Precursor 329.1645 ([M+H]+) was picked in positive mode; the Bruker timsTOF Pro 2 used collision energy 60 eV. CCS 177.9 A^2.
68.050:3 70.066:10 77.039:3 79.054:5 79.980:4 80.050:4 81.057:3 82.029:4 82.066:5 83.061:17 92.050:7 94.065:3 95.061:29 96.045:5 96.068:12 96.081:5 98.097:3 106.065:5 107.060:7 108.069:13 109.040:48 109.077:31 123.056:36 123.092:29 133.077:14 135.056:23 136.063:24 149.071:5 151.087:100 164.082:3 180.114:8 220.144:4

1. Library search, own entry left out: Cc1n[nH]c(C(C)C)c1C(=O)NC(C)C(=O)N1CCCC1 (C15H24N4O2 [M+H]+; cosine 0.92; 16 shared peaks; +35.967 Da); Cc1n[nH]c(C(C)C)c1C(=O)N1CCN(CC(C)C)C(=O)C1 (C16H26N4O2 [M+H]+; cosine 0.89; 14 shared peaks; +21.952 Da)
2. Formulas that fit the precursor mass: C14H24N4O3S (+1.0 ppm), C12H21FN8S (-6.6 ppm), C17H26FO3P (-9.6 ppm); 41 CHNOPSFCl formulas within 10 ppm
3. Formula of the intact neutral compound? C14H24N4O3S
4. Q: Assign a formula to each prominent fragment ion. 151.087 C8H11N2O+, 109.077 C6H9N2+, 109.040 C5H5N2O+
5. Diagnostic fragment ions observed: 70.066 = pyrrolinium (proline/pyrrolidine immonium)
6. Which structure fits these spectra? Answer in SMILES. CC(C)c1[nH]nc(C)c1C(=O)N1CCC(S(=O)(=O)NCC)C1
